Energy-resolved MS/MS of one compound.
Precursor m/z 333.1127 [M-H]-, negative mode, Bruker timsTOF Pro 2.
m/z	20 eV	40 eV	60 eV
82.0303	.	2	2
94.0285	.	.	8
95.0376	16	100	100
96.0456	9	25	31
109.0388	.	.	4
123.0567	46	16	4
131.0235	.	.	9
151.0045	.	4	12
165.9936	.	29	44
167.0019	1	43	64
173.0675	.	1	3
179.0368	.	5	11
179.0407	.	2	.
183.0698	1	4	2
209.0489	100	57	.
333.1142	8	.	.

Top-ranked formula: C16H19ClN4O2
Annotated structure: CCCNc1ccc(Cl)cc1NC(=O)Cn1nc(C)ccc1=O
